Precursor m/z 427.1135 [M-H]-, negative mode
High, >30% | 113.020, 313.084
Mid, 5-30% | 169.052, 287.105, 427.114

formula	C23H14F2N6O
precursor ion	C23H13F2N6O-
fragments	313.084 C17H9N6O-, 287.105 C16H11N6-, 113.020 C6H3F2-
smiles	O=C(Nc1cccc(-c2ccc3nnc(-c4ccncc4)n3n2)c1)c1c(F)cccc1F
instrument	Orbitrap ID-X
collision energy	NCE 20
